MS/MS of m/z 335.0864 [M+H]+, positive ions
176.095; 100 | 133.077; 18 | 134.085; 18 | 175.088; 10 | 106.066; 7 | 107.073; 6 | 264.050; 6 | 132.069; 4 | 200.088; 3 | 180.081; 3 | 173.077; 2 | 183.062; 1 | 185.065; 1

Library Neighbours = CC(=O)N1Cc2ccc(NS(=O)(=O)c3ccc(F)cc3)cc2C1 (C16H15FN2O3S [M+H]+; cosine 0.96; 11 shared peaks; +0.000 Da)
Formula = C16H15FN2O3S
Precursor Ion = C16H16FN2O3S+
Groups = amide, aniline nitrogen, sulfonamide, benzene ring, aryl fluoride
Smiles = c1cc(NS(=O)(=O)c2ccccc2F)cc2c1CN(C(C)=O)C2
Instrument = Bruker timsTOF Pro 2
Collision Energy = 40 eV
Ccs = 183.1
